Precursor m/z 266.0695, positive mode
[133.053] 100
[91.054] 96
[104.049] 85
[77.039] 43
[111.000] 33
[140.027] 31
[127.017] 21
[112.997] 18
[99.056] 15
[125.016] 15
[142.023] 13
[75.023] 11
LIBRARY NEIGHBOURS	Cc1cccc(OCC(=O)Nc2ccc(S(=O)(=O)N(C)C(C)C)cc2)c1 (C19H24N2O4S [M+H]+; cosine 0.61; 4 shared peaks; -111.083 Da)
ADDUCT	[M+H]+
FORMULA	C12H12ClN3O2
SMILES	Cn1cc(OCC(=O)Nc2cccc(Cl)c2)cn1
INSTRUMENT	Bruker timsTOF Pro 2
COLLISION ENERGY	60 eV
CCS	167.4
